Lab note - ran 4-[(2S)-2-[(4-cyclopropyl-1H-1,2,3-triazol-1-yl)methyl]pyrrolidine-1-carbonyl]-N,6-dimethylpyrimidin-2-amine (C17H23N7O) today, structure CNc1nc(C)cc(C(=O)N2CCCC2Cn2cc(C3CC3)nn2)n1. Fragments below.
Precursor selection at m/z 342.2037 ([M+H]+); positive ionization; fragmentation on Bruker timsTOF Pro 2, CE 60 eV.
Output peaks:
over 30% | 81.046 95.061 [C5H7N2+] 122.072 [C6H8N3+]
5 to 30% | 233.140 [C12H17N4O+]
up to 5% | 78.035 [C5H4N+] 105.046 [C6H5N2+] 163.099 [C8H11N4+]
CCS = 180.3
